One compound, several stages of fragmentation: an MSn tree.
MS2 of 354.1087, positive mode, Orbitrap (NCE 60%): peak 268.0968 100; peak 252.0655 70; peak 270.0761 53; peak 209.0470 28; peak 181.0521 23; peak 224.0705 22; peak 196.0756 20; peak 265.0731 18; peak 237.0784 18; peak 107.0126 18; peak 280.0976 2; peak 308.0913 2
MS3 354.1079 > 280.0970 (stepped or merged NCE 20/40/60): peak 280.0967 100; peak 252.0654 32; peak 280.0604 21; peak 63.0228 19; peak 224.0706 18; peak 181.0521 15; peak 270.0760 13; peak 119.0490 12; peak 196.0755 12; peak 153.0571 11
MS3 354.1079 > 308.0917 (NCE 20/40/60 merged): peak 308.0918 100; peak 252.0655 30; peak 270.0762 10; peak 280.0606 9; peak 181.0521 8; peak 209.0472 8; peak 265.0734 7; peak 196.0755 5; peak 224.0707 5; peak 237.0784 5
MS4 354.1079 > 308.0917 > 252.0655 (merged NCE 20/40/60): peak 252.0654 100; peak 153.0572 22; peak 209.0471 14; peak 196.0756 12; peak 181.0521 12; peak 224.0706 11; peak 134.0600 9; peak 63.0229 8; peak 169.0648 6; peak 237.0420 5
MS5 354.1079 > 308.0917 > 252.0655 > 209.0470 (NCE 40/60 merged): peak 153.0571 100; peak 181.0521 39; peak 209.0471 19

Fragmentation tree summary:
C18H16N3O5+ -(H2N2O)-> C18H14NO4+ -(C3H4O)-> C15H10NO3+ -(C2H3O)-> C13H7NO2+
Ionized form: [M+H]+
Which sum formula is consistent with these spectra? C18H15N3O5
Putative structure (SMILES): COc1cccc(-c2c(C(=O)O)nnn2-c2ccc3c(c2)OCCO3)c1
